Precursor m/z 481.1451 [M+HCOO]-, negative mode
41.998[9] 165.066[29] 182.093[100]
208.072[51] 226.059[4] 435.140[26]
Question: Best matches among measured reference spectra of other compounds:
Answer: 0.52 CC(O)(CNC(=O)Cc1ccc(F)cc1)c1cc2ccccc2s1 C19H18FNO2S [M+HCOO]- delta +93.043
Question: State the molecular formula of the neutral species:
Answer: C19H19F3N6O3
Question: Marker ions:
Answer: 41.998 = cyanate
Question: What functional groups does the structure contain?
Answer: imide, urea, benzene ring, pyrazole, trifluoromethyl
Question: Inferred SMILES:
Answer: O=C(NCC1CCCC12NC(=O)NC2=O)Nc1ccn(-c2cccc(C(F)(F)F)c2)n1
Question: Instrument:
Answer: Orbitrap ID-X
Question: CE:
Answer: merged NCE 15/20/60
